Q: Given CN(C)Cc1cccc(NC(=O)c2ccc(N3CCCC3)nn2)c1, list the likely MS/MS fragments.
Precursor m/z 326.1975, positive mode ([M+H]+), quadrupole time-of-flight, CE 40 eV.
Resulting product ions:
TALL: m/z 176.0824 [C9H10N3O+] 252.1259 [C14H14N5+] 253.1333 281.1403 [C16H17N4O+]
MEDIUM: m/z 95.0728 120.0812 [C8H10N+] 148.0782 158.0603 [C10H8NO+] 182.0605 184.0779 198.0893 211.0854 212.0826 [C12H10N3O+] 241.1085 [C13H13N4O+] 251.1183 280.1316 [C16H16N4O+]
Collision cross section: 192.2
